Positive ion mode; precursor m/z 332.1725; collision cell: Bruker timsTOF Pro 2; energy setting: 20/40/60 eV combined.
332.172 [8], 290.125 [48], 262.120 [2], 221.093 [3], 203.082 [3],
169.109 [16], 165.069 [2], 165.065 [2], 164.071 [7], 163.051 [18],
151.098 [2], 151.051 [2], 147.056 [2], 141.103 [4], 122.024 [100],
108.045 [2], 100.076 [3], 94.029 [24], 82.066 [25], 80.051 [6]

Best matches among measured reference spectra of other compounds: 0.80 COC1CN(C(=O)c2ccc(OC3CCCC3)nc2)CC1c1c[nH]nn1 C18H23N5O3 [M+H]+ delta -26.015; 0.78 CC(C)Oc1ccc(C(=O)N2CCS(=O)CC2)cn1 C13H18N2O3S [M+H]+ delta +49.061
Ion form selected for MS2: [M+H]+
What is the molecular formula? C16H21N5O3
Can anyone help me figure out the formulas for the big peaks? 290.125 C13H16N5O3+, 169.109 C7H13N4O+, 164.071 C9H10NO2+, 163.051 C8H7N2O2+, 122.024 C6H4NO2+, 94.029 C5H4NO+, 82.066 C5H8N+, 80.051 C5H6N+
So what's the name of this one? 1-[2-(propan-2-yloxy)pyridine-3-carbonyl]-3-[(1H-1,2,3-triazol-1-yl)methyl]pyrrolidin-3-ol
2D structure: n1(CC2(O)CCN(C(=O)c3cccnc3OC(C)C)C2)ccnn1
